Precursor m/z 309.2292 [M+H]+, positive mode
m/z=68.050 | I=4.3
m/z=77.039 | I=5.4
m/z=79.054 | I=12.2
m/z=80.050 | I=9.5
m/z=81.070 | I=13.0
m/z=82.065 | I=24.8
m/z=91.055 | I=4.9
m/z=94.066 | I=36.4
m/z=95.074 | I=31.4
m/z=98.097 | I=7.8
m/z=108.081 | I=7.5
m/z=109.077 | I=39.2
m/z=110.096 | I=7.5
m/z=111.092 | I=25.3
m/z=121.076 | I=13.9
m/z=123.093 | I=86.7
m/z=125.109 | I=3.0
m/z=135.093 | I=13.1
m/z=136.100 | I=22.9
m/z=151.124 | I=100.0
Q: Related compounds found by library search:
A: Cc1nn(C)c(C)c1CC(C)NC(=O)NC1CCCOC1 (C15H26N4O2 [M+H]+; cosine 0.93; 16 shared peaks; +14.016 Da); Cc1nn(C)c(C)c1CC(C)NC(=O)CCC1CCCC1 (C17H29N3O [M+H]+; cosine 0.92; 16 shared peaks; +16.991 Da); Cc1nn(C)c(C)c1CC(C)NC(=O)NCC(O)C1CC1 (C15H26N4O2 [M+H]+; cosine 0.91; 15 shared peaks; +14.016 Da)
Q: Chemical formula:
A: C16H28N4O2
Q: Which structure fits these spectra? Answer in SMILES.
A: Cc1nn(C)c(C)c1CC(C)NC(=O)NC1CCCCC1O
Q: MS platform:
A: Bruker timsTOF Pro 2
Q: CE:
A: 60 eV
Q: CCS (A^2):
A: 171.2
